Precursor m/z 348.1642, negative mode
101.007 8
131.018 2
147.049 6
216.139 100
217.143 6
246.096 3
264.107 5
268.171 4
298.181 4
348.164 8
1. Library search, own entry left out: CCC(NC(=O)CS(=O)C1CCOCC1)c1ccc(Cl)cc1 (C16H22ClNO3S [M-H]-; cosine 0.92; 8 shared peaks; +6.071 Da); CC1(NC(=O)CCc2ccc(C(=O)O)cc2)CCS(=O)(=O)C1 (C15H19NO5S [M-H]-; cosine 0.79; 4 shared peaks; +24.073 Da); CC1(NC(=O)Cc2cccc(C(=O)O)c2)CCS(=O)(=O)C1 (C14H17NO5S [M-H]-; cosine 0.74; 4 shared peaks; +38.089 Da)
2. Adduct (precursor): [M-H]-
3. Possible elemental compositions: C19H27NO3S (+0.9 ppm), C12H21F6N5 (+3.9 ppm), C12H24FN7O2S (+5.3 ppm); 39 CHNOPSFCl formulas within 10 ppm
4. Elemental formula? C19H27NO3S
5. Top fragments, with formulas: 264.107 C14H18NO2S-, 216.139 C14H18NO-, 147.049 C6H11O2S-, 101.007 C4H5OS-
6. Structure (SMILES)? CC(NC(=O)CS(=O)C1CCOCC1)c1ccc2c(c1)CCCC2
7. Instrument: Bruker timsTOF Pro 2
8. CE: 20 eV
9. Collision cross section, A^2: 187.2
